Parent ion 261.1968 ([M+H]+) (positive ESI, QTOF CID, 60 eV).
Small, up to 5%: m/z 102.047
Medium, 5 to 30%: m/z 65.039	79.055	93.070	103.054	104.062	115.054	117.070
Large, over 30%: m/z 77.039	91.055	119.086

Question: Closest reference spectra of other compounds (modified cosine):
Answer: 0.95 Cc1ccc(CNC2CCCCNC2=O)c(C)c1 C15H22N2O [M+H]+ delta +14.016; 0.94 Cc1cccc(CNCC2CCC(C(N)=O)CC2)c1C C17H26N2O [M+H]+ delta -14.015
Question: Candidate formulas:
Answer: C13H25FN2O2 (-1.9 ppm), C16H24N2O (+2.5 ppm), C14H29O2P (-3.8 ppm), C15H29ClO (-4.5 ppm), C9H21FN8 (+8.5 ppm)
Question: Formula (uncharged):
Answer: C16H24N2O
Question: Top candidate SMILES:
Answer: Cc1cccc(C)c1CNC1CCCCC1C(N)=O
Question: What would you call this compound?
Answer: 2-{[(2,6-dimethylphenyl)methyl]amino}cyclohexane-1-carboxamide
